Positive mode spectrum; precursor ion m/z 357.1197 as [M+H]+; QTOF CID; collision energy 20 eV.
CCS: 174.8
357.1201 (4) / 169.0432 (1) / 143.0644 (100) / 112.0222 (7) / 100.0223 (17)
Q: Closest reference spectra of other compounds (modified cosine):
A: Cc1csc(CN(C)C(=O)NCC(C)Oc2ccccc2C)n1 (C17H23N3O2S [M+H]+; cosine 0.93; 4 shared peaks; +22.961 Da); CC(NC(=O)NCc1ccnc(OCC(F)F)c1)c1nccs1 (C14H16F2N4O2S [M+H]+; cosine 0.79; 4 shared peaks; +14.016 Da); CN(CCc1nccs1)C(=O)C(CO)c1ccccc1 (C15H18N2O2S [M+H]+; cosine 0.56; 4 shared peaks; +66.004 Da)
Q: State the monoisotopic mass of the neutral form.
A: 356.1119
Q: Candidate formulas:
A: C16H22FN2O2PS (+0.2 ppm), C18H20N4S2 (-1.4 ppm), C15H18F2N4O2S (+1.6 ppm), C16H17N6O2P (-7.4 ppm); 105 CHNOPSFCl formulas within 10 ppm
Q: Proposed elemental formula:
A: C15H18F2N4O2S
Q: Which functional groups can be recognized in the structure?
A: urea, pyridine, thiazole
Q: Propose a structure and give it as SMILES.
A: Cc1csc(CN(C)C(=O)NCc2ccnc(OCC(F)F)c2)n1
Q: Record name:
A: 1-{[2-(2,2-difluoroethoxy)pyridin-4-yl]methyl}-3-methyl-3-[(4-methyl-1,3-thiazol-2-yl)methyl]urea
